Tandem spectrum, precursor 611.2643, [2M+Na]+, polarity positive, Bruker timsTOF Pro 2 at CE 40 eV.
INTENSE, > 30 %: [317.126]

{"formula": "C18H18N2O2", "precursor_ion": "C36H36N4NaO4+"}
